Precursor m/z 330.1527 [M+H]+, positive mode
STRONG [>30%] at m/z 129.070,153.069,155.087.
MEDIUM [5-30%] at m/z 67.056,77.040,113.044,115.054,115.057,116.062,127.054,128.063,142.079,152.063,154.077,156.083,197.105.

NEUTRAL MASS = 329.1449
FORMULA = C19H23NO2S
PRECURSOR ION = C19H24NO2S+
RDBE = 9
NAME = N-[(4-hydroxythian-4-yl)methyl]-2-(naphthalen-2-yl)propanamide
SMILES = O=C(NCC1(O)CCSCC1)C(C)c1ccc2ccccc2c1
INSTRUMENT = Bruker timsTOF Pro 2
COLLISION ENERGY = 60 eV
CCS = 182.6
